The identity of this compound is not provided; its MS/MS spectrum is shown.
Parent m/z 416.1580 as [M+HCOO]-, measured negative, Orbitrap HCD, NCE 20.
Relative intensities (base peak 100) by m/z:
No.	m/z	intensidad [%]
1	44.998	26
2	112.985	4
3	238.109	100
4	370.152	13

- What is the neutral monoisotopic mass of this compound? 371.1594
- Formula, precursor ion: C19H22N5O6-
- Determine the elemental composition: C18H21N5O4
- What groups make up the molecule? alcohol, benzene ring, imidazole, pyrimidine
- Identify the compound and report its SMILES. OCC1OC(n2cnc3c(NCCc4ccccc4)ncnc32)C(O)C1O
